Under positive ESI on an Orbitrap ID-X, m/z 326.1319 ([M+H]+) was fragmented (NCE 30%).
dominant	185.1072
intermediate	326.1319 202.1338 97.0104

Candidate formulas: C10H20F5N3OS (-0.3 ppm), C17H21ClFNO2 (+0.4 ppm), C18H19N3OS (-0.8 ppm), C7H19ClF3N7O2 (+1.7 ppm); 22 CHNOPSFCl formulas within 5 ppm
Which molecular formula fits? C18H19N3OS
What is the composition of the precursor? C18H20N3OS+
Compound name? N-{2-[4-(1-methyl-1H-pyrazol-4-yl)phenyl]ethyl}-2-(thiophen-3-yl)acetamide
Compound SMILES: Cn1cc(-c2ccc(CCNC(=O)Cc3ccsc3)cc2)cn1
